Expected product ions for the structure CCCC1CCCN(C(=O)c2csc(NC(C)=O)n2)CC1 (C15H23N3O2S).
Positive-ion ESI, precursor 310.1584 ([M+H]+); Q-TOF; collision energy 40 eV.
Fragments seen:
strong (>30%): 126.9964 [C4H3N2OS+] 169.0076 [C6H5N2O2S+]
medium (5-30%): 268.1491 [C13H22N3OS+]
weak (<5%): 99.0014 [C3H3N2S+] 140.1440 [C9H18N+] 142.1596 [C9H20N+]
